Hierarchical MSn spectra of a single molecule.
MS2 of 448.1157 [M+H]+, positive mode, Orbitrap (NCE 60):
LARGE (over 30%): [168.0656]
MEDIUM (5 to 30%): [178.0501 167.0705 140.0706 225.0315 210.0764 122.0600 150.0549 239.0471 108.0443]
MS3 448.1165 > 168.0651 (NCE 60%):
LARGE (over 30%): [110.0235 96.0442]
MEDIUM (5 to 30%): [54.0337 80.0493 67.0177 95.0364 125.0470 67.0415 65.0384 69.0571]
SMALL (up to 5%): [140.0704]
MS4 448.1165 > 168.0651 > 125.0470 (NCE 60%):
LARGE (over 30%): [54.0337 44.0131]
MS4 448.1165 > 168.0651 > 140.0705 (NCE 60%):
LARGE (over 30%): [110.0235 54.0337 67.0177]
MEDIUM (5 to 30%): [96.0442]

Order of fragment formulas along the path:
C22H23ClNO7+ -(C14H13ClO4)-> C8H10NO3+ -(C2H3O)-> C6H7NO2+
C22H23ClNO7+ -(C14H13ClO4)-> C8H10NO3+ -(CO)-> C7H10NO2+
{"formula": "C22H22ClNO7", "smiles": "c1(=O)oc2cc(OCC(=O)Nc3cc(OC)c(OC)c(OC)c3)c(Cl)cc2c(C)c1C"}
